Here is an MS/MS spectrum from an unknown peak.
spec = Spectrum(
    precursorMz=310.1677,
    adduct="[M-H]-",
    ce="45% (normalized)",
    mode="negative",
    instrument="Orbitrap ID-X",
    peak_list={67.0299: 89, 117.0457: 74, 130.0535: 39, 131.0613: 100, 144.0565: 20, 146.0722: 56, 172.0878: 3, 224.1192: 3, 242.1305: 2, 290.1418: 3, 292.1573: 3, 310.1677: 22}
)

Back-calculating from [M-H]-, 310.1677 + 1.0073 yields a neutral mass of 311.1750 Da.
At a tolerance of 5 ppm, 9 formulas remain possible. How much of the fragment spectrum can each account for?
C17H21N5O +1.2 ppm, 99%
C14H22FN5O2 -2.5 ppm, 98%
C15H26N3O2P -4.1 ppm, 98%
C16H26ClN3O -4.7 ppm, 91%
The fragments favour C17H21N5O (+1.2 ppm; RDBE 10).
Diagnostic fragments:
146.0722 C8H8N3-, loss of C9H12N2O
144.0565 C8H6N3-, loss of C9H14N2O
131.0613 C8H7N2-, loss of C9H13N3O
130.0535 C8H6N2-, loss of C9H14N3O
117.0457 C7H5N2-, loss of C10H15N3O
67.0299 C3H3N2-, loss of C14H17N3O
The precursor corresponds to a C17H21N5O species with structure OC1CC(Cn2cccn2)CC1NCc1cccc2cn[nH]c12.
